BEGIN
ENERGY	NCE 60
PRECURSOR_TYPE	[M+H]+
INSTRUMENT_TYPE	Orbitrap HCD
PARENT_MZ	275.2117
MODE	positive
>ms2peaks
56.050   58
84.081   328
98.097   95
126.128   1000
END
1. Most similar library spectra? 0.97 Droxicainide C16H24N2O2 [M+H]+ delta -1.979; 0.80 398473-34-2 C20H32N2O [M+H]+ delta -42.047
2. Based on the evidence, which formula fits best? C17H26N2O
3. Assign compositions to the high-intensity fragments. 126.128 C8H16N+; 98.097 C6H12N+; 84.081 C5H10N+; 56.050 C3H6N+
4. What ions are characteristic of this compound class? 84.081 = tetrahydropyridinium (piperidine type)
5. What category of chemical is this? Amino acids, peptides, and analogues
6. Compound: Ropivacaine
7. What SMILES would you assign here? CCCN1CCCCC1C(=O)Nc1c(C)cccc1C
